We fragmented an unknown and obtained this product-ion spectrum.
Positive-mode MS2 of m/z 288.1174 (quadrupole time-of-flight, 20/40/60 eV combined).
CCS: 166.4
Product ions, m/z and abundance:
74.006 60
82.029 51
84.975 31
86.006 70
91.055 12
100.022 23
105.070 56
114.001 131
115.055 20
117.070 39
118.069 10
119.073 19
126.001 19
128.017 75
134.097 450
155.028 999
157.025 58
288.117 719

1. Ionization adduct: [M+H]+
2. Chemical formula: C15H17N3OS
3. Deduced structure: CNc1snc(C)c1C(=O)N1CCc2ccccc2C1
